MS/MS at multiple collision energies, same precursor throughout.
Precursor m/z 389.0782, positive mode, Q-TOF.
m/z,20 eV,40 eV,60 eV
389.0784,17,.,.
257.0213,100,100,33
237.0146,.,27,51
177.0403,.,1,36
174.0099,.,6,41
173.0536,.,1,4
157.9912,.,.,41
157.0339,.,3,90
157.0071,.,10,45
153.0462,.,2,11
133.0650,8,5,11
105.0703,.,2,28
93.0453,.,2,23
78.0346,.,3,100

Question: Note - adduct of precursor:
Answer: [M+H]+
Question: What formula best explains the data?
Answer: C16H15F3N2O4S
Question: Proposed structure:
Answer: O=S(=O)(NC1CCOc2ccccc21)c1ccc(OCC(F)(F)F)nc1
